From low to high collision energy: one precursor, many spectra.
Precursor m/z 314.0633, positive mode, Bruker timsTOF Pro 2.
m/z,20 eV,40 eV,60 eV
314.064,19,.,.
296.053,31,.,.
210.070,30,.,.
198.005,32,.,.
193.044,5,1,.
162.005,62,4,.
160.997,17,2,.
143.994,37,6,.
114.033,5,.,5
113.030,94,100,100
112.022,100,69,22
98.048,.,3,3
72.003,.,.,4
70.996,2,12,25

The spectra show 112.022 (C5H6NS+) as the strongest signal at low energy, with 113.030 (C5H7NS+) taking its place at high energy.
Adduct: [M+H]+
Fragments: 296.053 C12H14N3O2S2+; 198.005 C8H8NOS2+; 162.005 C5H8NOS2+; 143.994 C5H6NS2+; 113.030 C5H7NS+; 112.022 C5H6NS+; 70.996 C3H3S+
Formula: C12H15N3O3S2
Smiles: Cc1cc(NC(=O)C(C)S(=O)Cc2csc(C)n2)on1
Name: N-(3-methyl-1,2-oxazol-5-yl)-2-[(2-methyl-1,3-thiazol-4-yl)methanesulfinyl]propanamide
